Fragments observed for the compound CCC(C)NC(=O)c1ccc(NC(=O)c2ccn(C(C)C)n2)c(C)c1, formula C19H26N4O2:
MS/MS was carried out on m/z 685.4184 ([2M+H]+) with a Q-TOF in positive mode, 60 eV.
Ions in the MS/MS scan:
+++, over 30% | 137.0712 [C7H9N2O+]
++, 5 to 30% | 95.0242 [C4H3N2O+], 133.0762 [C8H9N2+], 134.0605 [C8H8NO+], 270.1238 [C15H16N3O2+], 287.1506 [C15H19N4O2+], 343.2131 [C19H27N4O2+]
+, up to 5% | 189.1392 [C12H17N2+], 244.1449 [C14H18N3O+]
